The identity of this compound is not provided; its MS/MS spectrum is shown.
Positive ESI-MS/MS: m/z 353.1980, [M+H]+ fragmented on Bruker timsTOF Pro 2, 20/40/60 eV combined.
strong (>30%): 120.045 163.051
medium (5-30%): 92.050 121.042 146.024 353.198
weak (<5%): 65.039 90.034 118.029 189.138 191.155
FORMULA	C20H24N4O2
GROUPS	amide, aniline nitrogen, urea, benzene ring, piperazine
SMILES	Cc1cccc(N2CCN(C(=O)c3ccc(NC(N)=O)cc3)CC2)c1C
